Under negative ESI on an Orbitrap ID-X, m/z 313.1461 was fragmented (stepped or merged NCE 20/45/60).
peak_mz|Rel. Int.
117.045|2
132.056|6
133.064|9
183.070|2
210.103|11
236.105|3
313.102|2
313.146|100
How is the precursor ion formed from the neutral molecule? [M-H]-. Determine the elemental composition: C20H18N4. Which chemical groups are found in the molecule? aniline nitrogen; benzene ring; imidazole; pyrimidine. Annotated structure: Cc1cc(C)n2c(Nc3ccccc3)c(-c3ccccc3)nc2n1.
